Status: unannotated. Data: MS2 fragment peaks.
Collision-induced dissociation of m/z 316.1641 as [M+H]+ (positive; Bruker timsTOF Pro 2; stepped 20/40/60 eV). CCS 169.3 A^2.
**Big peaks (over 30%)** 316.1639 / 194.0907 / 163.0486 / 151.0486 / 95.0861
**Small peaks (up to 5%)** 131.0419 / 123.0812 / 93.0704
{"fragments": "194.0907 C7H11F3N3+, 163.0486 C6H6F3N2+, 151.0486 C5H6F3N2+, 123.0812 C8H11O+, 95.0861 C7H11+", "formula": "C15H20F3N3O", "rdbe": "6", "smiles": "C1C2CCC1C(C(=O)N(C)Cc1nccn1CC(F)(F)F)C2"}
